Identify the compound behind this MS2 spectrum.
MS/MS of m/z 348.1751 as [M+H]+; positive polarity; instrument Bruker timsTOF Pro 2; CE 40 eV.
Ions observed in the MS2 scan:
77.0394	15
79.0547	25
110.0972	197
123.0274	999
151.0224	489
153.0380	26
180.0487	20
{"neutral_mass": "347.1667", "precursor_ion": "C18H26N3O2S+", "formula": "C18H25N3O2S", "smiles": "NC(=O)C1CCCN1C1CCN(C(=O)c2sccc2C2CC2)CC1"}
